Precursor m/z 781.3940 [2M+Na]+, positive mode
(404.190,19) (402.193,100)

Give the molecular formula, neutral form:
C20H30ClN3O2
Instrument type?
Bruker timsTOF Pro 2
Collision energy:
stepped 20/40/60 eV
CCS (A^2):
267.1
